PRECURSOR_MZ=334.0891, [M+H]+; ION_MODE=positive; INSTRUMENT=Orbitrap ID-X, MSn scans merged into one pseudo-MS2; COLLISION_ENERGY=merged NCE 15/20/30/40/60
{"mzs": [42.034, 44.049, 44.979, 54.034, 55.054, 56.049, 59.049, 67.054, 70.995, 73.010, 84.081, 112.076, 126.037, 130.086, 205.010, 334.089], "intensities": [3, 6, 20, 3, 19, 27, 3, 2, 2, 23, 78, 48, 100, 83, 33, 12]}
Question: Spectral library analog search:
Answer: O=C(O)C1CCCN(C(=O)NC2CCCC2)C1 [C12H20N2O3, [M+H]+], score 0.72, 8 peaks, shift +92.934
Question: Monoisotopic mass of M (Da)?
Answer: 333.0817
Question: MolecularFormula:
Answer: C12H19N3O4S2
Question: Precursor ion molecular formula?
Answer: C12H20N3O4S2+
Question: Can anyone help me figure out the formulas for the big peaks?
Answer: 130.086 C6H12NO2+, 126.037 C6H8NS+, 84.081 C5H10N+
Question: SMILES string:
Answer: Cc1csc(C(C)NS(=O)(=O)N2CCCC(C(=O)O)C2)n1
